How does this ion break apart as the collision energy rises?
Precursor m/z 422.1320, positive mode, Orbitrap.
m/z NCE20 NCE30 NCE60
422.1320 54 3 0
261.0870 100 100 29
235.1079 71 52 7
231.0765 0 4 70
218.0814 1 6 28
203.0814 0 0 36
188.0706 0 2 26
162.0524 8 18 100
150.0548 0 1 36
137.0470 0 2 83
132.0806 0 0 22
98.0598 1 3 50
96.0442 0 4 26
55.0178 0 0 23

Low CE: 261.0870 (C13H13N2O4+) most intense. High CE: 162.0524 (C7H7F3N+) most intense.
ADDUCT	[M+H]+
FRAGMENTS	261.0870 C13H13N2O4+, 235.1079 C12H15N2O3+, 231.0765 C12H11N2O3+, 218.0814 C12H12NO3+, 203.0814 C11H11N2O2+, 188.0706 C11H10NO2+, 162.0524 C7H7F3N+, 150.0548 C8H8NO2+
FORMULA	C20H18F3N3O4
SMILES	O=C(NCC1CC(=O)N(c2ccc3c(c2)OCO3)C1)Nc1cccc(C(F)(F)F)c1
